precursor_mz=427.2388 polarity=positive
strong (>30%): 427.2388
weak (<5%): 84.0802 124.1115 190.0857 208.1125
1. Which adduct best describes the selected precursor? [M+H]+
2. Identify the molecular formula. C25H31FN2O3
3. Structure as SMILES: COc1cccc(CC(=O)N2CCC(N3CCC(Oc4ccccc4F)CC3)CC2)c1
4. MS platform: Orbitrap ID-X
5. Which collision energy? NCE 20%
